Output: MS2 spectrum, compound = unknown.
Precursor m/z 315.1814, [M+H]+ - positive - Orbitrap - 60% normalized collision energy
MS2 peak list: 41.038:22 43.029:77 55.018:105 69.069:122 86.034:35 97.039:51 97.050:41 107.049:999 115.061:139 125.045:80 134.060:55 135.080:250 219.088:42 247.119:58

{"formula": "C17H22N4O2", "groups": "aniline nitrogen; benzene ring", "smiles": "CCOc1ccc(Cc2n[nH]c(NC3CCCC3)nc2=O)cc1"}
